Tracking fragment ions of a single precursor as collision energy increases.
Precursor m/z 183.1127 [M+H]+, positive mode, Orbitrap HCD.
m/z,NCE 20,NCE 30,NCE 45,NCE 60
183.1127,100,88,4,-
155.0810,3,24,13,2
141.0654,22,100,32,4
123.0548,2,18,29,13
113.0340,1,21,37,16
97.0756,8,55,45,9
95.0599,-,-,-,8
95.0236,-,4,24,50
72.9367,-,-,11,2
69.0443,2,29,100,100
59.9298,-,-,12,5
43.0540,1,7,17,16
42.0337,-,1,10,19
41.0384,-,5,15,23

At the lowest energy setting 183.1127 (C9H15N2O2+) is the base peak; at the highest, 69.0443 (C3H5N2+) is.
Which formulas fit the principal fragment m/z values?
155.0810 C7H11N2O2+; 141.0654 C6H9N2O2+; 123.0548 C6H7N2O+; 113.0340 C4H5N2O2+; 97.0756 C5H9N2+; 95.0236 C4H3N2O+; 69.0443 C3H5N2+; 43.0540 C3H7+
State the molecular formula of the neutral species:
C9H14N2O2
Tentative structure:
CCn1cc(C(=O)O)c(C(C)C)n1
